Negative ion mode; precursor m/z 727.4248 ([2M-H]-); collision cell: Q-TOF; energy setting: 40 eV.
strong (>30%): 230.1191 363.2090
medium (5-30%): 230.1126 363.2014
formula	C23H28N2O2
fragments	363.2090 C23H27N2O2-, 230.1191 C14H16NO2-
rdbe	11
smiles	c1(NC(=O)C2CC(=O)N(c3cccc(C)c3C)C2)c(C)cccc1C(C)C
